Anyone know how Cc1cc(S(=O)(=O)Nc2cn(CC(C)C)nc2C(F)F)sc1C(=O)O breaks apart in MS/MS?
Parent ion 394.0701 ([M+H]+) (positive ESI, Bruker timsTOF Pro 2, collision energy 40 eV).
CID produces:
132.038;4 [C4H4F2N3+]
133.045;4
146.053;7 [C5H6F2N3+]
162.038;10
188.968;8
190.044;79
204.964;7 [C6H5O4S2+]
206.027;5
207.024;5
209.043;4
210.050;5
216.023;5
234.034;100
246.106;5
290.097;8
319.999;4 [C10H8F2N3O3S2+]
CCS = 187.9
